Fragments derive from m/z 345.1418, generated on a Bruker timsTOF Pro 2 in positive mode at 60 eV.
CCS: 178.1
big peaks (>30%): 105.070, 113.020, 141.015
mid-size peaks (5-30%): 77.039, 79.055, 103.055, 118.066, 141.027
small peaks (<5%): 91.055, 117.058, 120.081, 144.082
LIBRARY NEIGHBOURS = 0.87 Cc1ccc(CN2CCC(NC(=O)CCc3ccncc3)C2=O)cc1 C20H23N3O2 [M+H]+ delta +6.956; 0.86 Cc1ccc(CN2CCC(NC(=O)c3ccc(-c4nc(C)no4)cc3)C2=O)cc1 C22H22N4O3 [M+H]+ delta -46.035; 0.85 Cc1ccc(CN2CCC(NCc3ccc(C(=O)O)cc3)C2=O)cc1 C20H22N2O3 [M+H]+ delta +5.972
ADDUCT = [M+H]+
FORMULA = C19H18F2N2O2
FRAGMENTS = 141.015 C7H3F2O+; 113.020 C6H3F2+; 105.070 C8H9+
SMILES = O=C(NCc1ccccc1CN1CCCC1=O)c1cccc(F)c1F
